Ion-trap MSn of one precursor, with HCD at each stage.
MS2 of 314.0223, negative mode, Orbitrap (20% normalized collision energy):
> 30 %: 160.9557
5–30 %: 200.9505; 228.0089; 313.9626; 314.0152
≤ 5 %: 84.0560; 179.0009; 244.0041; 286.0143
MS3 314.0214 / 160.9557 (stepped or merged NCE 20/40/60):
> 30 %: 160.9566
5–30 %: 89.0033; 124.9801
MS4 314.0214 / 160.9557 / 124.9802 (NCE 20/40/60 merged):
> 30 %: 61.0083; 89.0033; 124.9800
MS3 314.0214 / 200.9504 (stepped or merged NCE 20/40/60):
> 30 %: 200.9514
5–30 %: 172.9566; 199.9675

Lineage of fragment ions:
C11H10Cl2N5O2-, minus C5H7N5O gives C6H3Cl2O-, minus ClH gives C6H2ClO-
Question: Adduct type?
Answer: [M-H]-
Question: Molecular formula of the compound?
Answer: C11H11Cl2N5O2
Question: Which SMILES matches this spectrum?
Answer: CCn1nnc(NC(=O)COc2ccc(Cl)cc2Cl)n1
